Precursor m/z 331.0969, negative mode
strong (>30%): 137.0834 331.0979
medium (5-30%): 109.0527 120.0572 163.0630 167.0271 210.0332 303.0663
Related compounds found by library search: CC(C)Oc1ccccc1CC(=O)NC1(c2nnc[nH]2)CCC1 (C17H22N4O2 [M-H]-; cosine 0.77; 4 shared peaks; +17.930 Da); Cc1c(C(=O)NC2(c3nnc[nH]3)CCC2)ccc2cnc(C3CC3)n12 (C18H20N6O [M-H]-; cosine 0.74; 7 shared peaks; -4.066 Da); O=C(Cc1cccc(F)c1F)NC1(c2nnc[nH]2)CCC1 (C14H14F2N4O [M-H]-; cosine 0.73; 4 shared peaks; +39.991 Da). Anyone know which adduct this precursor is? [M-H]-. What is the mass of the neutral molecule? 332.1040. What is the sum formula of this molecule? C16H17ClN4O2. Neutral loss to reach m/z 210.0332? C6H7N3. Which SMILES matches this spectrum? O=C(NC1(c2nnc[nH]2)CCC1)C1COc2ccc(Cl)cc2C1. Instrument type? Bruker timsTOF Pro 2. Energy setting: 20 eV. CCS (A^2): 182.6.
